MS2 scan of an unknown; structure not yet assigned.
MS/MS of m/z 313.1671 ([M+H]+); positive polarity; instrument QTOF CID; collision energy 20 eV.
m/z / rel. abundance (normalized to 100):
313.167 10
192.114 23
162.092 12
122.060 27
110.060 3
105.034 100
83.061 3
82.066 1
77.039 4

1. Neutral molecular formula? C17H20N4O2
2. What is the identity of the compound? N-{2-[5-(4-cyanobutyl)-1,2,4-oxadiazol-3-yl]propan-2-yl}benzamide
3. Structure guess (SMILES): CC(C)(NC(=O)c1ccccc1)c1noc(CCCCC#N)n1
